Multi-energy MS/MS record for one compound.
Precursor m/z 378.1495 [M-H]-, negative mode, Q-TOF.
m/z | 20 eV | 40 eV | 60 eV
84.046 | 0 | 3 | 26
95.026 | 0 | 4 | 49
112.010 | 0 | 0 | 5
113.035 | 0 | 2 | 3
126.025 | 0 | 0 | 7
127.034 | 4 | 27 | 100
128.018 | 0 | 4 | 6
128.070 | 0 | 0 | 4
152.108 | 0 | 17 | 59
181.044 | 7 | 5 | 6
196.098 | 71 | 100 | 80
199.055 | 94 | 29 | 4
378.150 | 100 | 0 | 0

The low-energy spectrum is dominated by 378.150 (C18H24N3O4S-), the high-energy spectrum by 127.034 (C5H7N2S-).
1. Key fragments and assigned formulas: 199.055 C8H11N2O2S-, 196.098 C10H14NO3-, 152.108 C9H14NO-, 127.034 C5H7N2S-, 84.046 C4H6NO-
2. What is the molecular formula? C18H25N3O4S
3. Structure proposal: Cc1nc(NC(=O)C(C)OC(=O)C2CCN(C(=O)C3CC3)CC2)sc1C
